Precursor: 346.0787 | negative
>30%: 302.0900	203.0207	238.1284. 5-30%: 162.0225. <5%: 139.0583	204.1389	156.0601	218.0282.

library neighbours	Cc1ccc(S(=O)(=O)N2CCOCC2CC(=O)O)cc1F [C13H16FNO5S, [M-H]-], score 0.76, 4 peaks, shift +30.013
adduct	[M-H]-
formula	C14H21NO5S2
fragments	302.0900 C13H20NO3S2-; 203.0207 C8H11O2S2-; 162.0225 C5H8NO3S-; 139.0583 C8H11S-
neutral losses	CO2 (carbon dioxide) to 302.0900
groups	carboxylic acid; alcohol; sulfonamide; pyrrolidine; thiophene
smiles	C(C)(C)(C)c1sc(C(=O)O)cc1S(=O)(=O)N1CCCC1CO
instrument	Bruker timsTOF Pro 2
collision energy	20 eV
ccs	176.8
